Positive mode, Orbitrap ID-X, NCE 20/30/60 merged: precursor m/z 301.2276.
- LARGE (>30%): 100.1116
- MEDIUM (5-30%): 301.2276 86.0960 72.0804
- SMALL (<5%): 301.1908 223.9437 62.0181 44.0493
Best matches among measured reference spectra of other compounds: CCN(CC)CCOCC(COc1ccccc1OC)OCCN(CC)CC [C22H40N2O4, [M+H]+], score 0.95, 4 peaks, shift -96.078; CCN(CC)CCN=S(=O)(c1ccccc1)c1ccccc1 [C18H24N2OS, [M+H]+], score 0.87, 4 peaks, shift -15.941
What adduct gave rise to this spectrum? [M+H]+
Elemental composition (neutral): C19H28N2O
Elemental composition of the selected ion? C19H29N2O+
Q: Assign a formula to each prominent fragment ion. 100.1116 C6H14N+, 86.0960 C5H12N+, 72.0804 C4H10N+, 44.0493 C2H6N+
What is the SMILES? CCN(CC)C(C)C(=O)Nc1c2c(cc3c1CCC3)CCC2
